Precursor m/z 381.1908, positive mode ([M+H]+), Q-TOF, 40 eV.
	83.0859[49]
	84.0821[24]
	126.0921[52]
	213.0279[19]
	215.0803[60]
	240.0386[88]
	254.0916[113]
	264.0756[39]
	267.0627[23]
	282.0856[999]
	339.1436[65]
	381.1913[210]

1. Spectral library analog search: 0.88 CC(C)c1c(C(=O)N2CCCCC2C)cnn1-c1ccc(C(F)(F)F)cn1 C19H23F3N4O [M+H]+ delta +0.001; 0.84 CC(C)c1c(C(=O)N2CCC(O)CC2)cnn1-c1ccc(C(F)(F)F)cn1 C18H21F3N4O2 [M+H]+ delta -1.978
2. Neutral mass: 380.1824
3. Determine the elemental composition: C19H23F3N4O
4. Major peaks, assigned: 282.0856 C13H11F3N3O+; 254.0916 C12H11F3N3+; 240.0386 C10H5F3N3O+
5. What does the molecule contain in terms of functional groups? amide, pyridine, pyrrolidine, pyrazole, trifluoromethyl
6. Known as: 2-[4-(3,3-dimethylpyrrolidine-1-carbonyl)-5-(propan-2-yl)-1H-pyrazol-1-yl]-5-(trifluoromethyl)pyridine
7. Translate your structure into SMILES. O=C(c1cnn(-c2ccc(C(F)(F)F)cn2)c1C(C)C)N1CCC(C)(C)C1
